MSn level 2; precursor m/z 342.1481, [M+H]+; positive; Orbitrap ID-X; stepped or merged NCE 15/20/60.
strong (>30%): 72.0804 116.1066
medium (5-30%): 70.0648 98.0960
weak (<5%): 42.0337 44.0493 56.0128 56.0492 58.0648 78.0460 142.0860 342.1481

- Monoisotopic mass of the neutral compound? 341.1409
- Give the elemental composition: C15H23N3O4S
- Which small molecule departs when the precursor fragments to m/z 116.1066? C9H10N2O3S
- Contained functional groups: aniline nitrogen, sulfonamide, urea, benzene ring
- What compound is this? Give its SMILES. CC1CN(C(=O)NCc2cccc(NS(C)(=O)=O)c2)CCCO1
- Which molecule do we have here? N-[(3-methanesulfonamidophenyl)methyl]-2-methyl-1,4-oxazepane-4-carboxamide
